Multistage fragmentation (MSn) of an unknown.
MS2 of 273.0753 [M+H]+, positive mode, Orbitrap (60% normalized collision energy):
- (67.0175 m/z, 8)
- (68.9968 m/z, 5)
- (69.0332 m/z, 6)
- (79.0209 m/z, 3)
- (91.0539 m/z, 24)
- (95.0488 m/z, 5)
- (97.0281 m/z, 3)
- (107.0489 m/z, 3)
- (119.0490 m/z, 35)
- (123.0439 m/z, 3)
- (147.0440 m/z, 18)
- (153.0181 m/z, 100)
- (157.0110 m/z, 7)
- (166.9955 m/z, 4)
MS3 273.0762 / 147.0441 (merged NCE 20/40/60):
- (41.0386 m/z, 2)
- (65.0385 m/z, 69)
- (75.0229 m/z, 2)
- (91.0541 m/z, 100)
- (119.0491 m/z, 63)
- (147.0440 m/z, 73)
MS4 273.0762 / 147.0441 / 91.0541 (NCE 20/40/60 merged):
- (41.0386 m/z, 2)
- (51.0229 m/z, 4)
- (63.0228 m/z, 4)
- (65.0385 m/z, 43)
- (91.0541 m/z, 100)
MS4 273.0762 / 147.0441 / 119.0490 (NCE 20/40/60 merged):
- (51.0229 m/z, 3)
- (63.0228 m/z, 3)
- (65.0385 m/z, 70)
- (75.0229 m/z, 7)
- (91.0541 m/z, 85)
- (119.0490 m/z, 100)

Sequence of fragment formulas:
C15H13O5+, minus C6H6O3 gives C9H7O2+, minus C2O2 gives C7H7+
C15H13O5+, minus C6H6O3 gives C9H7O2+, minus CO gives C8H7O+
{"formula": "C15H12O5", "np_class": "Shikimates and Phenylpropanoids; Flavonoids; Chalcones", "smiles": "O=C(C=Cc1ccc(O)cc1)c1c(O)cc(O)cc1O", "name": "naringenin chalcone"}
